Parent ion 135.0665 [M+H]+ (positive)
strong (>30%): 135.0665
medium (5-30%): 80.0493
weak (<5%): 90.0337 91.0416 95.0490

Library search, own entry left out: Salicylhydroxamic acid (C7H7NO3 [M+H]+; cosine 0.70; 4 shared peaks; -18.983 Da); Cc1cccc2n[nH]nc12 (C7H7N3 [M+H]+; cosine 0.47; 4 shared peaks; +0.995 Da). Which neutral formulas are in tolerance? C6H6N4 (-0.2 ppm). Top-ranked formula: C6H6N4. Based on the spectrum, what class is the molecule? Organoheterocyclic compounds > Benzotriazoles. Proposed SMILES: Nn1nnc2ccccc21. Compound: 1-aminobenzotriazole. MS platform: Orbitrap ID-X. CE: NCE 20.
